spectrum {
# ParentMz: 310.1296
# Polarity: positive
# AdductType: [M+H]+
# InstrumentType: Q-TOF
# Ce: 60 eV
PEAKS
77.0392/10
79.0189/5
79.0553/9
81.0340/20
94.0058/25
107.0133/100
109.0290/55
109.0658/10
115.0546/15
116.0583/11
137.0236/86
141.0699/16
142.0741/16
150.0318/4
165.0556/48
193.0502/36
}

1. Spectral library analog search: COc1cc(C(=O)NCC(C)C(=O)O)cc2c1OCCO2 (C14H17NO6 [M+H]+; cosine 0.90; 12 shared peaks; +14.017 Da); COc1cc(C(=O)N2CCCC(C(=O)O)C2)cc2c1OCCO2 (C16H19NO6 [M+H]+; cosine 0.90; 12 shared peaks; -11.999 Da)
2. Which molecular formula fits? C15H19NO6
3. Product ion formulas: 137.0236 C7H5O3+, 109.0290 C6H5O2+, 107.0133 C6H3O2+
4. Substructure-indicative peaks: 77.0392 = phenyl
5. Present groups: carboxylic acid; amide; methoxy; benzene ring
6. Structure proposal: COc1cc(C(=O)NCC(C)(C)C(=O)O)cc2c1OCCO2
